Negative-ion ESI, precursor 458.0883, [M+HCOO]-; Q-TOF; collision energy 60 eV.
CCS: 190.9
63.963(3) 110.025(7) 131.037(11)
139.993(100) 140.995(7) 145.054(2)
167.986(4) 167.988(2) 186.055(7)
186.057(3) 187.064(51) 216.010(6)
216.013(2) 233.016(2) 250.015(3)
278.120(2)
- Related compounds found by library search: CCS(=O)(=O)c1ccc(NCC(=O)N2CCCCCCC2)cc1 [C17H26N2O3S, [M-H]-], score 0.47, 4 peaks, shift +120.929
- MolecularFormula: C19H18F3NO4S
- Annotate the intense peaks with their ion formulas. 186.055 C9H7F3N-, 139.993 C6H4O2S-, 110.025 C5H4NO2-
- Predicted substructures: amide; sulfone; alcohol; benzene ring; pyrrolidine; trifluoromethyl
- SMILES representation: c1ccc(S(=O)(=O)Cc2ccccc2)cc1C(=O)N1CCC(O)(C(F)(F)F)C1
